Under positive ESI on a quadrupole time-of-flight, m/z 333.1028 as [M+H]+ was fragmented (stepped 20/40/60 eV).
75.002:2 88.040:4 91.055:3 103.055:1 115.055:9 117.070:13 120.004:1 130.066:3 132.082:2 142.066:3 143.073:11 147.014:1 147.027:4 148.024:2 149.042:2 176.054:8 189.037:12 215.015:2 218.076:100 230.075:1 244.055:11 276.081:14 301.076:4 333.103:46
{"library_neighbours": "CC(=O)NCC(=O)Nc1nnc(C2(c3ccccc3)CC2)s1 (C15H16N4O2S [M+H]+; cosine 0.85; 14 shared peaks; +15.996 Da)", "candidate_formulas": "C12H14F6N2O2 (-1.3 ppm), C14H18ClF5O (-3.3 ppm), C15H16N4O3S (+3.7 ppm), C12H12N8O4 (-7.9 ppm); 78 CHNOPSFCl formulas within 10 ppm", "formula": "C15H16N4O3S", "neutral_losses": "CH4O (methanol) to 301.076", "smiles": "COC(=O)NCC(=O)Nc1nnc(C2(c3ccccc3)CC2)s1"}
